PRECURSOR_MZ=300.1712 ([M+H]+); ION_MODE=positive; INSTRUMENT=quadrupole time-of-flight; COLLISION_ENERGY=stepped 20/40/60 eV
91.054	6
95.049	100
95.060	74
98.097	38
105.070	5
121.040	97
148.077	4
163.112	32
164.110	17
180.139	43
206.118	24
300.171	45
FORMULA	C17H21N3O2
PRECURSOR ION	C17H22N3O2+
GROUPS	urea, pyridine, piperidine, furan
SMILES	Cc1ccc(C2CC(C)CCN2C(=O)Nc2ccncc2)o1
